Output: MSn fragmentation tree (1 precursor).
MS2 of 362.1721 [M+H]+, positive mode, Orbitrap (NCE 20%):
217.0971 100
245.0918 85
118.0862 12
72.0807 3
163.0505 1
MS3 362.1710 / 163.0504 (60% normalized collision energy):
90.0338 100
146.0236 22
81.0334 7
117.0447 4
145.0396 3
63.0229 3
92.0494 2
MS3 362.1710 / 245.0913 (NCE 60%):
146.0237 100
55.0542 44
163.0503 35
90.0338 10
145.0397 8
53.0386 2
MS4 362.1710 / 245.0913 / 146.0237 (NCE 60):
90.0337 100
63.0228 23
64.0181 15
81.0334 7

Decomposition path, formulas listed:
C18H24N3O5+, minus C10H17NO3 gives C8H7N2O2+
C18H24N3O5+, minus C5H11NO2 gives C13H13N2O3+, minus C5H9NO gives C8H4NO2+
Formula: C18H23N3O5
Smiles: CC(C)C(NC(=O)C(C(C)C)n1c(=O)[nH]c2ccccc2c1=O)C(=O)O
